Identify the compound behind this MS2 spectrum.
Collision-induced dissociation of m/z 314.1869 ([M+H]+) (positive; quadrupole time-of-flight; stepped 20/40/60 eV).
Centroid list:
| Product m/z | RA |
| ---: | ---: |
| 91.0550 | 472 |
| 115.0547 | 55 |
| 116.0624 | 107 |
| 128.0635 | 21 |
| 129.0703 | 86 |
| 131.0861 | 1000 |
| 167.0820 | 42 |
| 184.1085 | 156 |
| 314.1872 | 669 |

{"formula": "C18H23N3O2", "smiles": "C1CC(c2nc(C)no2)OC1CNC1CCc2ccccc2C1"}
